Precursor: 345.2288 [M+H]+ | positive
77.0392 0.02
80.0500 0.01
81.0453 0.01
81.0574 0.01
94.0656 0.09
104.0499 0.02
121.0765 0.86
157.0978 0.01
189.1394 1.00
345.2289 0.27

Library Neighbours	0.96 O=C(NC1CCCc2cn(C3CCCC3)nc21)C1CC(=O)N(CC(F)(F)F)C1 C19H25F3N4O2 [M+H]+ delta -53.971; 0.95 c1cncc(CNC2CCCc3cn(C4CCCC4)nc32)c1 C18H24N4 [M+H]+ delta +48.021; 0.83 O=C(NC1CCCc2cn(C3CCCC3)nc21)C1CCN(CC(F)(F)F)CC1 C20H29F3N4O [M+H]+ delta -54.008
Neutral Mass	344.2212
Candidate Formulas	C19H28N4O2 (+0.9 ppm), C12H28N10S (-1.1 ppm), C18H33ClN2O2 (-4.5 ppm), C17H27F3N4 (+8.0 ppm); 23 CHNOPSFCl formulas within 10 ppm
Formula	C19H28N4O2
Fragments	189.1394 C12H17N2+, 121.0765 C7H9N2+, 94.0656 C6H8N+
Smiles	CC(=O)N1CCC(C(=O)NC2CCCc3cn(C4CCCC4)nc32)C1
Instrument	Bruker timsTOF Pro 2
Collision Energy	20/40/60 eV combined
Ccs	181.4
